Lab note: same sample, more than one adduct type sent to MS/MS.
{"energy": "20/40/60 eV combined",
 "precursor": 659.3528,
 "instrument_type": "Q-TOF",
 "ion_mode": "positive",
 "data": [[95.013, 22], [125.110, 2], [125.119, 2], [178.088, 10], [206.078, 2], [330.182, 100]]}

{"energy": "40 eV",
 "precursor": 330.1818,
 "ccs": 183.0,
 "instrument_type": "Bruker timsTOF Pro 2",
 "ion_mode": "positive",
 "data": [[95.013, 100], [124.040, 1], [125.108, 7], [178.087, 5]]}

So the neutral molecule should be 329.1728 from 659.3528 as [2M+H]+; 329.1745 from 330.1818 as [M+H]+.
{"formula": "C18H23N3O3", "fragments": "from the [2M+H]+ precursor, 330.182 C18H24N3O3+, 178.088 C10H12NO2+, 95.013 C5H3O2+", "smiles": "O=C(c1ccoc1)N1CCC(c2nc(C3CCCCC3)no2)CC1"}
